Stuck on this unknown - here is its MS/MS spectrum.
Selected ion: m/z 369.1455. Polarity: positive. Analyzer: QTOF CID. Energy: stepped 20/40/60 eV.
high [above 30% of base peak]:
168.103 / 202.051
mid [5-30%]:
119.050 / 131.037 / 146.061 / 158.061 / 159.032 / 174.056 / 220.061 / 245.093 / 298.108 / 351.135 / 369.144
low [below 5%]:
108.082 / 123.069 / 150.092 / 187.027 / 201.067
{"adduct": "[M+H]+", "fragments": "202.051 C11H8NO3+; 168.103 C9H14NO2+; 146.061 C9H8NO+", "formula": "C20H20N2O5", "rdbe": "12", "smiles": "COc1ccc2c(O)c(C(=O)N3CCOC(c4ccc(C)o4)C3)cnc2c1"}
